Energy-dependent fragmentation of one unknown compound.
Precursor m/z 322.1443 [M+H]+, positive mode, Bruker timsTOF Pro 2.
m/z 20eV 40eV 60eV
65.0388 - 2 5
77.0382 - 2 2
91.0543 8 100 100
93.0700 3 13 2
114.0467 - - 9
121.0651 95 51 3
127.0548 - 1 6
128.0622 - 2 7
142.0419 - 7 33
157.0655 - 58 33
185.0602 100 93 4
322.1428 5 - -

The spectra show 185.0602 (C12H9O2+) as the strongest signal at low energy, with 91.0543 (C7H7+) taking its place at high energy.
Q: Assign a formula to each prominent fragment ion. 185.0602 C12H9O2+, 157.0655 C11H9O+, 142.0419 C10H6O+, 121.0651 C8H9O+, 93.0700 C7H9+, 91.0543 C7H7+. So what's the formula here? C20H19NO3. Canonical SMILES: c1cccc(OC)c1CNC(=O)c1ccc2cc(OC)ccc2c1.
